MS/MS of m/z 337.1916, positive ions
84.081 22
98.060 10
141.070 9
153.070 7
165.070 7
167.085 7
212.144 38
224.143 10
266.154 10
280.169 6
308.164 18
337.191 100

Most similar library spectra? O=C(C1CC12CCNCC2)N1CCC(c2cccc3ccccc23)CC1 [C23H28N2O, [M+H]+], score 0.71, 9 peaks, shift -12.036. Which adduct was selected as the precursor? [M+H]+. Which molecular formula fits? C21H24N2O2. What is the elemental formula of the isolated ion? C21H25N2O2+. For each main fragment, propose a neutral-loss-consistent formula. 308.164 C20H22NO2+, 266.154 C18H20NO+, 212.144 C15H18N+, 98.060 C5H8NO+, 84.081 C5H10N+. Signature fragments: 84.081 = tetrahydropyridinium (piperidine type). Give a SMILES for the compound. C1CC(C(=O)N2CCC(c3cccc4ccccc34)CC2)CNC1=O. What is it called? 5-[4-(naphthalen-1-yl)piperidine-1-carbonyl]piperidin-2-one. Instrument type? Bruker timsTOF Pro 2. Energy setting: stepped 20/40/60 eV. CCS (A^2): 191.5.
